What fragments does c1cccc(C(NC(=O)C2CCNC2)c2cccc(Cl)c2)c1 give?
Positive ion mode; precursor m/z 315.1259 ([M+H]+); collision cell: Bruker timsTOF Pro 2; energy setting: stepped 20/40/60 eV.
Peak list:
{165.070, 72} "C13H9+" | {166.078, 75} "C13H10+" | {201.047, 100} "C13H10Cl+" | {315.127, 15} "C18H20ClN2O+"
